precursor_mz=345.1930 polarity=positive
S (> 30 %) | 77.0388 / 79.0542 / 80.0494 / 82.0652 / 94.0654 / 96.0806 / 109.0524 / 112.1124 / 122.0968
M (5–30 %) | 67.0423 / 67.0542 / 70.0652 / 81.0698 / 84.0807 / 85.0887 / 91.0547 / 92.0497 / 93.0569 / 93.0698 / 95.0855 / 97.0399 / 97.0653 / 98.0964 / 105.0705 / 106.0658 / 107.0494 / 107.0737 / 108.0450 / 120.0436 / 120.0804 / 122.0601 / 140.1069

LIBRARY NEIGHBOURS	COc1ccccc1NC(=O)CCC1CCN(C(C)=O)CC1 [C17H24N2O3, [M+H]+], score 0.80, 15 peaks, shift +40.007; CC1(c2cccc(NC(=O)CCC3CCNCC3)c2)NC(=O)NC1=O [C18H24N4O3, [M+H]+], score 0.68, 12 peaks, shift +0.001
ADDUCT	[M+H]+
NEUTRAL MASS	344.1848
FORMULA	C18H24N4O3
RDBE	9
SMILES	Cc1noc(COc2ccc(NC(=O)CCC3CCNCC3)cc2)n1
NAME	N-{4-[(3-methyl-1,2,4-oxadiazol-5-yl)methoxy]phenyl}-3-(piperidin-4-yl)propanamide
INSTRUMENT	Bruker timsTOF Pro 2
COLLISION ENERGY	60 eV
CCS	179.3
